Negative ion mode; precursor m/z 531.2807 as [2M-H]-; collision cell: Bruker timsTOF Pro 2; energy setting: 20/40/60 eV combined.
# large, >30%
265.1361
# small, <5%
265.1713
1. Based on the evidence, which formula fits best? C14H19FN2O2
2. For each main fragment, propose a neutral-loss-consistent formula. 265.1361 C14H18FN2O2-
